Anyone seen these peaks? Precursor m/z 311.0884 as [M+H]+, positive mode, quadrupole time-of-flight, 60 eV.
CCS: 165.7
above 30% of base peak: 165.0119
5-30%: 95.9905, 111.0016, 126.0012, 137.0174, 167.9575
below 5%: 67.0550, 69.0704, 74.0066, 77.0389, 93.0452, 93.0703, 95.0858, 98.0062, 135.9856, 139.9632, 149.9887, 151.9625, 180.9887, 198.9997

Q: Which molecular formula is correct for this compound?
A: C14H18N2O2S2
Q: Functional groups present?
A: thioether, thiophene, pyrimidine
Q: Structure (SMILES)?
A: CC(Sc1nc2ccsc2c(=O)n1C)C1CCOCC1
